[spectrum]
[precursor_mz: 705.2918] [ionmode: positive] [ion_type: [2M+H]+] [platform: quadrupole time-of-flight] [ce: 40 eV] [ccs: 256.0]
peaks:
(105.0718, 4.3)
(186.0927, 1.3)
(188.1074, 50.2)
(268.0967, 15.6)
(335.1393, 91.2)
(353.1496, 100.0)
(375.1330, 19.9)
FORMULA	C20H20N2O4
PRECURSOR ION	C40H41N4O8+
FRAGMENTS	353.1496 C20H21N2O4+; 335.1393 C20H19N2O3+; 268.0967 C16H14NO3+; 188.1074 C12H14NO+; 105.0718 C8H9+
RDBE	12
GROUPS	carboxylic acid, amide, lactam, benzene ring
SMILES	O=C(O)c1cccc(C(=O)NCc2cccc(CN3CCCC3=O)c2)c1
